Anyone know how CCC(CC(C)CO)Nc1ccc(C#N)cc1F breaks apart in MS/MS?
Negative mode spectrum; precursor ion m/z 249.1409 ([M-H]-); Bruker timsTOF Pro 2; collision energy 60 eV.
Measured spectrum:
115.031	100
135.036	66
100.019	20
88.019	19
CCS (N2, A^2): 158.3
